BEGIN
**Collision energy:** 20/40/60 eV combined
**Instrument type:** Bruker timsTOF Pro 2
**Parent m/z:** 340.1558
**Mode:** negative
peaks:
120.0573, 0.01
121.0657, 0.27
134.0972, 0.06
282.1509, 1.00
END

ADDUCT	[M-H]-
CANDIDATE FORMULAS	C20H23NO4 (+1.1 ppm), C18H25F2NOS (+1.7 ppm), C18H20FN5O (-6.2 ppm), C14H28ClNO6 (+7.5 ppm), C16H19N7O2 (+9.0 ppm); 41 CHNOPSFCl formulas within 10 ppm
FORMULA	C20H23NO4
PRECURSOR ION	C20H22NO4-
GROUPS	carboxylic acid; amide; benzene ring
SMILES	Cc1cc(C(=O)Nc2ccccc2C(C)C)cc(C)c1OCC(=O)O
